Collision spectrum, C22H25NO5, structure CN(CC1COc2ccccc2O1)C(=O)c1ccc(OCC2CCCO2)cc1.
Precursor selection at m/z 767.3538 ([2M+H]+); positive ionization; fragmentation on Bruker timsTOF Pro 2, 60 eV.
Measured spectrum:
85.065=8 (C5H9O+); 121.029=35 (C7H5O2+); 205.087=100 (C12H13O3+); 384.182=20 (C22H26NO5+)
Collision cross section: 275.6
